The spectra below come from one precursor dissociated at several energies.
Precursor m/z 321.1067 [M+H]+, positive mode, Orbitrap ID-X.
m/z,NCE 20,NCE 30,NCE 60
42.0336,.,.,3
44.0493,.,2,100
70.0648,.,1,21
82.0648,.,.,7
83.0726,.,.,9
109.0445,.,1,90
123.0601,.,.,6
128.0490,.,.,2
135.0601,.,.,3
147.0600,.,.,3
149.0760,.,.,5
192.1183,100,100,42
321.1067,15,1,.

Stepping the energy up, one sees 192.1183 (C12H15FN+) lose its lead to 44.0493 (C2H6N+).
Question: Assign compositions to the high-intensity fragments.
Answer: 192.1183 C12H15FN+, 109.0445 C7H6F+, 70.0648 C4H8N+, 44.0493 C2H6N+
Question: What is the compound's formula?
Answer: C16H17FN2O2S
Question: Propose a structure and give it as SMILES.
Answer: O=C(O)c1csc(CN2CCCC2Cc2ccc(F)cc2)n1
